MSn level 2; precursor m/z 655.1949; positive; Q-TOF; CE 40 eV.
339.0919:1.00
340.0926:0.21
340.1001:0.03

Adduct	[2M+Na]+
Formula	C14H15F3N2O3
